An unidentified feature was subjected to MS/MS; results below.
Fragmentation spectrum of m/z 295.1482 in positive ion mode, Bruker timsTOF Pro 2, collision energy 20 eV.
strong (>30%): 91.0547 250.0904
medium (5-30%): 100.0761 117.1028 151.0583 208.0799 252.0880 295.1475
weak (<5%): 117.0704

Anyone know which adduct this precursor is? [M+H]+. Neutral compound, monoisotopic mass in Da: 294.1402. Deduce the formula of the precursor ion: C15H23N2O2S+. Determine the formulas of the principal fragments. 250.0904 C13H16NO2S+; 208.0799 C11H14NOS+; 151.0583 C9H11S+; 117.1028 C5H13N2O+; 100.0761 C5H10NO+; 91.0547 C7H7+. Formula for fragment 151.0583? C9H11S+. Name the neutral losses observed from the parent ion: C2H7N (dimethylamine or ethylamine) to 250.0904. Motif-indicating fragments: 91.0547 = benzyl/tropylium. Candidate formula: C15H22N2O2S. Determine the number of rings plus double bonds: 6. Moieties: amide; thioether; benzene ring. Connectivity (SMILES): CC(SCc1ccccc1)C(=O)NCCC(=O)N(C)C. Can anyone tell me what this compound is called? 2-(benzylsulfanyl)-N-[2-(dimethylcarbamoyl)ethyl]propanamide.
